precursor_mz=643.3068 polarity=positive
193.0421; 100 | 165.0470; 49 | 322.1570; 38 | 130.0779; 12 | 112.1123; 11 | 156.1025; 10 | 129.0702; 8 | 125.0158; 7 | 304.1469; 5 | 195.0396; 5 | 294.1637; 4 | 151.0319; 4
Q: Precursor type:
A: [2M+H]+
Q: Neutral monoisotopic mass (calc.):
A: 321.1496
Q: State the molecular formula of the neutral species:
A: C18H24ClNO2
Q: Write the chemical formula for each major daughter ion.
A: 322.1570 C18H25ClNO2+, 193.0421 C11H10ClO+, 165.0470 C10H10Cl+, 130.0779 C10H10+, 112.1123 C7H14N+
Q: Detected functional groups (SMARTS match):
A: amide, alcohol, benzene ring, piperidine, aryl chloride
Q: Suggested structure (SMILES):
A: CC(O)C1CCN(C(=O)C2(Cc3cccc(Cl)c3)CC2)CC1
Q: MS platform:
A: Bruker timsTOF Pro 2
Q: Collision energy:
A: 60 eV
Q: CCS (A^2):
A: 246.1
